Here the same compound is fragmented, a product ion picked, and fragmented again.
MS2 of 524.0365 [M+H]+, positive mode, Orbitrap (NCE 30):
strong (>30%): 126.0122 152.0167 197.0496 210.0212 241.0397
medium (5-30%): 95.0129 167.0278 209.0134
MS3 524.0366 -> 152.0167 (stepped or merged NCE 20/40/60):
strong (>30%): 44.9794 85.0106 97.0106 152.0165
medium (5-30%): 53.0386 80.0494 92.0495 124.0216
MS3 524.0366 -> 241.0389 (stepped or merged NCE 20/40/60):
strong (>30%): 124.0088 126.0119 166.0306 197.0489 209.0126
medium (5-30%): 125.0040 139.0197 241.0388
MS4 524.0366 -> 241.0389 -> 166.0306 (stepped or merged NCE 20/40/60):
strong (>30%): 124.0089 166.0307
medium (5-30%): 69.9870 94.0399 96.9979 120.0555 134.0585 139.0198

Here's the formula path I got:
C19H18N5O7S3+ -(C12H12N4O6S2)-> C7H6NOS+
C19H18N5O7S3+ -(C11H9NO4S2)-> C8H9N4O3S+ -(C2H3O3)-> C6H6N4S+
FORMULA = C19H17N5O7S3
CLASS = Organoheterocyclic compounds > Lactams > Beta lactams
SMILES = CON=C(C(=O)NC1C(=O)N2C(C(=O)O)=C(CSC(=O)c3ccco3)CSC12)c1csc(N)n1
NAME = Ceftiofur
